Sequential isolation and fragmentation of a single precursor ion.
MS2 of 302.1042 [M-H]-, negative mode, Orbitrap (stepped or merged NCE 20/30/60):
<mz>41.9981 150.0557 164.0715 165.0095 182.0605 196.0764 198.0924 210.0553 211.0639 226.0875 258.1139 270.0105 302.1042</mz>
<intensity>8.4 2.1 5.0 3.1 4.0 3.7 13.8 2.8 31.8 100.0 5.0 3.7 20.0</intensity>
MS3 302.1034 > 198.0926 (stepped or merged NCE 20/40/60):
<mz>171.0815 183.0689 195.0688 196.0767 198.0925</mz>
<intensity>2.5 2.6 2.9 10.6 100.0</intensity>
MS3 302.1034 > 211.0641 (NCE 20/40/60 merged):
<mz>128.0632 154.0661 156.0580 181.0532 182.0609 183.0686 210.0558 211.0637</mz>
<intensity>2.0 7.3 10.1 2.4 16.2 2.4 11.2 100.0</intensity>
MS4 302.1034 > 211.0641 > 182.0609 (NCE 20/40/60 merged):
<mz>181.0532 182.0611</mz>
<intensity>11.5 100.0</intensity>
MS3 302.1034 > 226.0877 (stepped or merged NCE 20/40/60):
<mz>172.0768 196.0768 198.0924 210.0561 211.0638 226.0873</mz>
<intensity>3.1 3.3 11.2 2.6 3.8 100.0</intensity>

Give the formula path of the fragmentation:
C16H16NO5- -(C3H4O4)-> C13H12NO-
C16H16NO5- -(C3H7O3)-> C13H9NO2- -(CHO)-> C12H8NO-
C16H16NO5- -(C2H4O3)-> C14H12NO2-
{"formula": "C16H17NO5", "name": "5-{[(2-methoxy-5-methylphenyl)formamido]methyl}-2-methylfuran-3-carboxylic acid", "smiles": "COc1ccc(C)cc1C(=O)NCc1cc(C(=O)O)c(C)o1"}
